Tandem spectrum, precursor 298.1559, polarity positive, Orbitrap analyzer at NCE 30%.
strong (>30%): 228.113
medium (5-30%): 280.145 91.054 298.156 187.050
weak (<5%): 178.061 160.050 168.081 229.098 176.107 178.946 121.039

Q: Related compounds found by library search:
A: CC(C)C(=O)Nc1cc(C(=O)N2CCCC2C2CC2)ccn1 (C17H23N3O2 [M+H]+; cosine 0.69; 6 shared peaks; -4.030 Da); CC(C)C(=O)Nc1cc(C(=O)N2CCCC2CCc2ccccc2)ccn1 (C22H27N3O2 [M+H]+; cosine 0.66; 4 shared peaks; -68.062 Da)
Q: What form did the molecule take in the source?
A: [M+H]+
Q: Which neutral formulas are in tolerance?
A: C15H24NO3P (-2.5 ppm), C8H21FN7O2P (+2.6 ppm), C17H19N3O2 (+3.0 ppm); 10 CHNOPSFCl formulas within 5 ppm
Q: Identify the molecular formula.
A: C17H19N3O2
Q: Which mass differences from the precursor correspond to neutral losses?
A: H2O (water) to 280.145
Q: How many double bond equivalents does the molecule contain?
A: 10
Q: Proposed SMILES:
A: CC(C)C(=O)Nc1cc(C(=O)NCc2ccccc2)ccn1
